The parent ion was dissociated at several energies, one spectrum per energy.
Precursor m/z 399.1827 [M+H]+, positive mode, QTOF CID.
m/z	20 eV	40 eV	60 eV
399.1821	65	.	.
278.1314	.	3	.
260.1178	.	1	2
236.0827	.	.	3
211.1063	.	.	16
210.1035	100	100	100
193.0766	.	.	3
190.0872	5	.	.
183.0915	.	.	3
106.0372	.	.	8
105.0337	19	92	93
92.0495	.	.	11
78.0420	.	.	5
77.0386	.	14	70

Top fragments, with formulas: 210.1035 C13H12N3+, 105.0337 C7H5O+, 92.0495 C6H6N+, 77.0386 C6H5+
Candidate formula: C24H22N4O2
Structure, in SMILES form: O=C(CCCNC(=O)c1ccccc1)Nc1ccccc1-c1nc2ccccc2[nH]1
